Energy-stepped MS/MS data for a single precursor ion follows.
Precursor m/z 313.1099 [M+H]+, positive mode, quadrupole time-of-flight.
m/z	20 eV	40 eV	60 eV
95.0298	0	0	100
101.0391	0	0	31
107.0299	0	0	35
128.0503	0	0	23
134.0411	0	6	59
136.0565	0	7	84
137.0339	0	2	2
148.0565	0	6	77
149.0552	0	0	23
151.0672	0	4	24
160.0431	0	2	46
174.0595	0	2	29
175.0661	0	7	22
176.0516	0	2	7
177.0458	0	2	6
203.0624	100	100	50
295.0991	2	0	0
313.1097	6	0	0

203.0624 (C11H8FN2O+) rules the low-energy spectrum, and 95.0298 (C6H4F+) rules the high-energy one.
{"fragments": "203.0624 C11H8FN2O+, 175.0661 C10H8FN2+, 174.0595 C10H7FN2+, 160.0431 C9H5FN2+, 95.0298 C6H4F+", "formula": "C16H13FN4O2", "smiles": "Oc1ncccc1NC(=O)c1cnn(-c2ccc(F)cc2)c1C"}
